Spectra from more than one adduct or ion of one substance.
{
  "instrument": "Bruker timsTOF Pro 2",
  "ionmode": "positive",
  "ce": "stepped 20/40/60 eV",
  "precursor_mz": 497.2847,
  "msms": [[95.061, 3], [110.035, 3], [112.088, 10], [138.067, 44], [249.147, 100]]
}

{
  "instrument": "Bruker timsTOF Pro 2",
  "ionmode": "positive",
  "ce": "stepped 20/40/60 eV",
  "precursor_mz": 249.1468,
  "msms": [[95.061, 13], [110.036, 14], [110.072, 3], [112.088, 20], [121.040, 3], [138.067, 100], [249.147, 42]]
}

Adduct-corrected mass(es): 248.1387 from 497.2847 as [2M+H]+; 248.1395 from 249.1468 as [M+H]+.
Formula	C11H16N6O
Fragments	from the [M+H]+ precursor, 138.067 C6H8N3O+, 112.088 C5H10N3+, 110.072 C5H8N3+, 110.036 C4H4N3O+, 95.061 C5H7N2+
Smiles	CCn1cc(NC(=O)Nc2c(C)n[nH]c2C)cn1
